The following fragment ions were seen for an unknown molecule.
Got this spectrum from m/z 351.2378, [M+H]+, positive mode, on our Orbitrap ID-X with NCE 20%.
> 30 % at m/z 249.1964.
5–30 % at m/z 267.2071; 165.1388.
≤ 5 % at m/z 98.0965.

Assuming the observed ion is [M+H]+, M is 351.2378 - 1.0073 = 350.2305 Da.
There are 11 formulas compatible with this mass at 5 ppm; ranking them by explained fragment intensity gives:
C12H31N8O2P -0.7 ppm, 100%
C11H27FN10O2 +0.8 ppm, 100%
C18H30N4O3 -3.6 ppm, 100%
C13H31ClN8O -1.2 ppm, 87%
Parsimony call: C18H30N4O3 (-3.6 ppm, RDBE 6) beats C12H31N8O2P, which covers the fragments equally but needs more heteroatom kinds.
How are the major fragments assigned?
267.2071 C15H27N2O2+, loss of C3H4N2O
249.1964 C15H25N2O+, loss of C3H6N2O2
165.1388 C10H17N2+, loss of C8H14N2O3
Observed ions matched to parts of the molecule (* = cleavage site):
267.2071 *C1CC(O)CN1CC1CCN(C(=O)CC(C)C)CC1
249.1964 *C1CC(*)N(CC2CCN(C(=O)CC(C)C)CC2)C1
Formula C18H30N4O3 - structure C1C(O)CC(c2nc(C)no2)N1CC1CCN(C(=O)CC(C)C)CC1.
Mirror-image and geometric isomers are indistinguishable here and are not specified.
